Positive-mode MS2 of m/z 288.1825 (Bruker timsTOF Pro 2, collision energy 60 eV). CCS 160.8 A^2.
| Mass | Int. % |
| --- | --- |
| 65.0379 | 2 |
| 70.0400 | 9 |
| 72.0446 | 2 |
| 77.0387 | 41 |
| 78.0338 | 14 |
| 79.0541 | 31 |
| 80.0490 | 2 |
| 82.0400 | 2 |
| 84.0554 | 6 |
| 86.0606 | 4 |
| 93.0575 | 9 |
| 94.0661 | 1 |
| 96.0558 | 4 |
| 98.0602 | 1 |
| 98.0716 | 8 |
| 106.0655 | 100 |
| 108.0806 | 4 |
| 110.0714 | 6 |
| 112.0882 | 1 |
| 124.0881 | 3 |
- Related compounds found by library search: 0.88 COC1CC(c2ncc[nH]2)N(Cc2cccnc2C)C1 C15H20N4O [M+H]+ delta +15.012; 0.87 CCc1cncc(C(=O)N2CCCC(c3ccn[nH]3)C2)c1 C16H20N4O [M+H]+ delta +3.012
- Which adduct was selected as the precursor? [M+H]+
- Anyone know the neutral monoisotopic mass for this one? 287.1746
- Which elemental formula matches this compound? C15H21N5O
- Ion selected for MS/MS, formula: C15H22N5O+
- Contained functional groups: tertiary amine; pyridine; morpholine
- In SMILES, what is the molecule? CCn1cnnc1C1CN(Cc2cccnc2C)CCO1
